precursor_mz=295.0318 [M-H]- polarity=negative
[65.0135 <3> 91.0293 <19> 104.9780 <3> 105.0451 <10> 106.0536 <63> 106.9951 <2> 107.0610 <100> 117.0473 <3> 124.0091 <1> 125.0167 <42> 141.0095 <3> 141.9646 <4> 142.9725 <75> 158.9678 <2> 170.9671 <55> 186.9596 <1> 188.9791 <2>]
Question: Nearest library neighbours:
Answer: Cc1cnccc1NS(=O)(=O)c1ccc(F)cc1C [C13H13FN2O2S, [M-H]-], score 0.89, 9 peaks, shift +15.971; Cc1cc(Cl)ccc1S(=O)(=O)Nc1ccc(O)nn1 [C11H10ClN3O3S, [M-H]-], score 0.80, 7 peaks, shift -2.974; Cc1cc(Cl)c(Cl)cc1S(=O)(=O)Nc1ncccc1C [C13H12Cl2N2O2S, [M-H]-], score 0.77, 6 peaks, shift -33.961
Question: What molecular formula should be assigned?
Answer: C13H13ClN2O2S
Question: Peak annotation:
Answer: 142.9725 C6H4ClS-, 107.0610 C6H7N2-, 106.0536 C6H6N2-
Question: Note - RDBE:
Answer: 8
Question: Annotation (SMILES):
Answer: Cc1cnccc1NS(=O)(=O)c1ccc(Cl)cc1C
Question: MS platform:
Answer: Bruker timsTOF Pro 2
Question: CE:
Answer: 60 eV
Question: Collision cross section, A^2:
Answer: 162.5
